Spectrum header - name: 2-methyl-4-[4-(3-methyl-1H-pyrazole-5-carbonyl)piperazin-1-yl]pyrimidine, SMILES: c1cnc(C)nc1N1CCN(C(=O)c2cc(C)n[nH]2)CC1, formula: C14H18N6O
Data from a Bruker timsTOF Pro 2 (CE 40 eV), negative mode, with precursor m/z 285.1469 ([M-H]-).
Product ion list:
81.0464 231
106.0384 28
108.0569 999
109.0430 25
131.0486 28
132.0550 119
134.0706 23
134.0754 64
150.0657 30
